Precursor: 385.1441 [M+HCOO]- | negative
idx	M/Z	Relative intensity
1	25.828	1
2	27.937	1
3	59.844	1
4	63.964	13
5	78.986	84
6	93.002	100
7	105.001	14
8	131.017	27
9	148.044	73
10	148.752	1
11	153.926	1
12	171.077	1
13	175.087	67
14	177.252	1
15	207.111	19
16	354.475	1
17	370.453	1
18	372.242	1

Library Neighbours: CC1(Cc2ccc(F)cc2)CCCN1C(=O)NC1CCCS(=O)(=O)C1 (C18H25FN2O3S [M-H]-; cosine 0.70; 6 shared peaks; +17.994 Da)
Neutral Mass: 340.1457
Candidate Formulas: C16H24N2O4S (+0.6 ppm), C19H20F4O (+2.6 ppm), C9H21FN8O3S (+5.2 ppm), C12H24N2O9 (-6.7 ppm); 57 CHNOPSFCl formulas within 10 ppm
Formula: C16H24N2O4S
Precursor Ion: C17H25N2O6S-
Fragments: 148.044 C5H10NO2S-; 93.002 C2H5O2S-; 78.986 CH3O2S-
Smiles: COc1ccccc1C(C)(C)NC(=O)NC1CCCS(=O)(=O)C1
Instrument: Bruker timsTOF Pro 2
Collision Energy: 40 eV
Ccs: 192.4
